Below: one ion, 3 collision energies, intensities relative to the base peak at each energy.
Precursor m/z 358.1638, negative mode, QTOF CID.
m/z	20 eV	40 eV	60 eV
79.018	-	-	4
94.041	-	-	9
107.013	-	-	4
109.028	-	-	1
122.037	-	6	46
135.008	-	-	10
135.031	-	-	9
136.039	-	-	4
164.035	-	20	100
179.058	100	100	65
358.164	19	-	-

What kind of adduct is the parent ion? [M-H]-
What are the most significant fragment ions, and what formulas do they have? 179.058 C7H7N4O2-
Proposed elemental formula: C16H21N7O3
Structure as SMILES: Cc1nn(C)c(NC(=O)CCn2cnc3c2c(=O)n(C)c(=O)n3C)c1C
